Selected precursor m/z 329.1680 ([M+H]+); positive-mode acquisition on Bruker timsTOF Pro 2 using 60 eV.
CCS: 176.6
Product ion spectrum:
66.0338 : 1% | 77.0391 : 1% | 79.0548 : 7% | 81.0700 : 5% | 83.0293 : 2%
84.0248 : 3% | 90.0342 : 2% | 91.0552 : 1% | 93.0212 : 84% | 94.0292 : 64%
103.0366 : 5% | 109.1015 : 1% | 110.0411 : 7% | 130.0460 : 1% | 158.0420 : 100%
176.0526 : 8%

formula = C16H22F2N2O3
smiles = c1cc(OCC(F)F)nc(C(=O)NCCC2CCOC(C)C2)c1
